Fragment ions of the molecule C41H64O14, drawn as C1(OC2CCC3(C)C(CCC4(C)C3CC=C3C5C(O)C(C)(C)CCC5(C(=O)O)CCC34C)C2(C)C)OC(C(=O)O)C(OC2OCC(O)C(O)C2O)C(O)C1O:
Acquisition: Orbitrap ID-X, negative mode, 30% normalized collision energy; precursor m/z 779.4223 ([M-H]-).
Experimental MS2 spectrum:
above 30% of base peak: 89.0241 59.0135 71.0135 113.0241 585.3792. 5-30%: 85.0292 149.0450 629.3702 157.0141 131.0347 129.0190 101.0242 112.0162.
